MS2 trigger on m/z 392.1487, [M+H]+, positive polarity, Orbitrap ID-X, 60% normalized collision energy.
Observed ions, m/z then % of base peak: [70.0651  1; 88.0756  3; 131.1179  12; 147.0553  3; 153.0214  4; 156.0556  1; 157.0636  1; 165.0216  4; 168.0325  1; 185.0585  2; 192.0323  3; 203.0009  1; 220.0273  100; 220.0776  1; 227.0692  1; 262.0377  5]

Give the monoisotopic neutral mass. 391.1411. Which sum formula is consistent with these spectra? C18H22ClN5O3. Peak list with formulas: 262.0377 C12H9ClN3O2+, 220.0273 C10H7ClN3O+, 131.1179 C6H15N2O+. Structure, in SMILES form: CC(=O)Nc1c(C(=O)N2CCN(CCO)CC2)cnn1-c1ccccc1Cl.
